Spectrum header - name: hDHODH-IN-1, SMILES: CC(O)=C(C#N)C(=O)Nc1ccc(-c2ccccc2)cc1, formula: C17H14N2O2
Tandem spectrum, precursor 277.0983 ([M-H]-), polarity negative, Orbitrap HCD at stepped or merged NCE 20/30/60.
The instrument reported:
> mz 40.0189, h 4, assignment C2H2N-
> mz 65.9981, h 4, assignment C3NO-
> mz 82.0294, h 100, assignment C4H4NO-
> mz 168.0818, h 22, assignment C12H10N-
> mz 277.0973, h 23, assignment C17H13N2O2-
